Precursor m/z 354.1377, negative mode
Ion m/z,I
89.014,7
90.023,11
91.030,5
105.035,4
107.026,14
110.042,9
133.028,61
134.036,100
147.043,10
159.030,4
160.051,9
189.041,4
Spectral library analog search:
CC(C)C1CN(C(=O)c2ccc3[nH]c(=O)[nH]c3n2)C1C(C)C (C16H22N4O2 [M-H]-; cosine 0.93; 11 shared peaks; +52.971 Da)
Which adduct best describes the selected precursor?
[M-H]-
Neutral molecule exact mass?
355.1445
Candidate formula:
C18H18FN5O2
Identify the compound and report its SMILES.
CC1CN(C(=O)c2ccc3[nH]c(=O)[nH]c3n2)CCN1c1ccccc1F
Instrument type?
Bruker timsTOF Pro 2
CE:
60 eV
Collision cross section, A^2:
190.2
